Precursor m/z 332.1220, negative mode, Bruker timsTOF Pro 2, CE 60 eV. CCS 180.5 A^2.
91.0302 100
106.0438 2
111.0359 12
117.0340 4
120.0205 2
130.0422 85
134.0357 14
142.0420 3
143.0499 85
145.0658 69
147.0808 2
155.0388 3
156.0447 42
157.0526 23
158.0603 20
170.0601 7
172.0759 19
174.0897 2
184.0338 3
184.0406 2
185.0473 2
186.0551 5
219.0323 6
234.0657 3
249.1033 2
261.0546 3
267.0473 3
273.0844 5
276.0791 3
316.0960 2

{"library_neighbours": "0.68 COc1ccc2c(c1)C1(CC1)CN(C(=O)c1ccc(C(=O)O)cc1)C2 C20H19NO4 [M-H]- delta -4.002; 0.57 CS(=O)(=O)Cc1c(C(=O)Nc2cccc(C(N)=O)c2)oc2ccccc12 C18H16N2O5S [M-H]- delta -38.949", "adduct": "[M-H]-", "candidate_formulas": "C11H25ClFN3O3S (+1.1 ppm), C17H17F2N3O2 (+1.2 ppm), C9H22ClF2N7S (-6.4 ppm), C15H16F5N3 (+8.5 ppm); 55 CHNOPSFCl formulas within 10 ppm", "formula": "C17H17F2N3O2", "smiles": "Cn1cc(C(=O)N2Cc3ccc(O)cc3C3(CC3)C2)c(C(F)F)n1"}
